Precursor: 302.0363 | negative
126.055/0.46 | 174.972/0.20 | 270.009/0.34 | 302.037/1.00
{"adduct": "[M-H]-", "formula": "C13H15Cl2NO3", "precursor_ion": "C13H14Cl2NO3-", "fragments": "270.009 C12H10Cl2NO2-, 174.972 C7H5Cl2O-, 126.055 C6H8NO2-", "neutral_losses": "CH4O (methanol) to 270.009", "rdbe": "6", "groups": "amide; alcohol; methoxy; benzene ring; aryl chloride", "smiles": "COc1cc(Cl)c(Cl)cc1C(=O)NC1CCCC1O", "instrument": "Bruker timsTOF Pro 2", "collision_energy": "20 eV", "ccs": "166.7"}
